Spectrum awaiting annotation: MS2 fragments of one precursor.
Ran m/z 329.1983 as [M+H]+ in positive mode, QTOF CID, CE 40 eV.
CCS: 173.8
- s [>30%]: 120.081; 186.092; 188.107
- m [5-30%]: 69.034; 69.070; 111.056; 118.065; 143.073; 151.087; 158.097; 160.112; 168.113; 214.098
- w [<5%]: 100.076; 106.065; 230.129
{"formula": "C18H24N4O2", "groups": "amide, aniline nitrogen, benzene ring, pyrrolidine", "smiles": "CC(=O)NC(C)(C)c1noc(C2CCN(c3ccccc3)C2C)n1"}
